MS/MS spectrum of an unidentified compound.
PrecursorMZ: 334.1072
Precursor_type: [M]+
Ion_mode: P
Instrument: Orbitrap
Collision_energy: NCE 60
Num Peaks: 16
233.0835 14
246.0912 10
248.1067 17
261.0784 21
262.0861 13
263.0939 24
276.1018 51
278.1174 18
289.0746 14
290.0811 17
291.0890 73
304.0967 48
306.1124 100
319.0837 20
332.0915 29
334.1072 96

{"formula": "C20H16NO4+", "smiles": "Cc1c2[n+](cc3c4c(ccc13)OCO4)CCc1cc3c(cc1-2)OCO3", "name": "Corysamine"}
